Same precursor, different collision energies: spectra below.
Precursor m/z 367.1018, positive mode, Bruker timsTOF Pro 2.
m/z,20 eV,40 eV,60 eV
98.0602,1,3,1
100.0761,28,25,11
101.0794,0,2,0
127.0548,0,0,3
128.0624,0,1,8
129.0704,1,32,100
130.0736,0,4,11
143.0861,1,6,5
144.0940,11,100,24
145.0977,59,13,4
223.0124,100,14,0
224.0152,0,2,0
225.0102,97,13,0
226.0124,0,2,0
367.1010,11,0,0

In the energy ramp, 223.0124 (C11H12Br+) starts as the base peak and 129.0704 (C10H9+) ends as it.
Question: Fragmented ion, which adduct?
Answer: [M+H]+
Question: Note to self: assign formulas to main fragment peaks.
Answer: 223.0124 C11H12Br+, 145.0977 C6H13N2O2+, 144.0940 C11H12+, 129.0704 C10H9+, 100.0761 C5H10NO+
Question: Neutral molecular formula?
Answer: C17H23BrN2O2
Question: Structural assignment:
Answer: NC1(C(=O)NC2CCCCc3cc(Br)ccc32)CCOCC1
